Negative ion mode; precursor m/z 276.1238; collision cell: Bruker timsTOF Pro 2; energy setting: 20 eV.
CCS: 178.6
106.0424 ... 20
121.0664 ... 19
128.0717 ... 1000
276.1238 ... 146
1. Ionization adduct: [M-H]-
2. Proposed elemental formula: C15H19NO4
3. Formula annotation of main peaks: 128.0717 C6H10NO2-
4. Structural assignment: COc1ccccc1CC(=O)N1CCC(C)(C(=O)O)C1
